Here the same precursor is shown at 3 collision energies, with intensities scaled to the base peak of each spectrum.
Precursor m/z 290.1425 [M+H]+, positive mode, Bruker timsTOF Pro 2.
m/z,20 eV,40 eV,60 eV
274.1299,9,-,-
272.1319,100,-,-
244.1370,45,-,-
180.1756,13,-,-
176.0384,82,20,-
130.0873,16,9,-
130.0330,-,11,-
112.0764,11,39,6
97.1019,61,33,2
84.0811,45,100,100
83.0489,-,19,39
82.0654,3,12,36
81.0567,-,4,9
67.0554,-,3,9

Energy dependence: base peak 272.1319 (C13H22NO3S+) at low CE -> 84.0811 (C5H10N+) at high CE.
Which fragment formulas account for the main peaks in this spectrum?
272.1319 C13H22NO3S+, 244.1370 C12H22NO2S+, 176.0384 C6H10NO3S+, 130.0873 C6H12NO2+, 130.0330 C5H8NOS+, 112.0764 C6H10NO+, 97.1019 C7H13+, 84.0811 C5H10N+
Empirical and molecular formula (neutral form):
C13H23NO4S
Translate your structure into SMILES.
CC1CN(S(=O)(=O)CC2CCCCC2)CC1C(=O)O
